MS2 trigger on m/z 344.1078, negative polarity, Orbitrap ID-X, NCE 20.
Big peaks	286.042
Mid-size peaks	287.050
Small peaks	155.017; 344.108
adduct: [M-H]-
neutral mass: 345.1147
formula: C17H19N3O3S
smiles: Cc1ccc(S(=O)(=O)Nc2ccc3onc(CN(C)C)c3c2)cc1
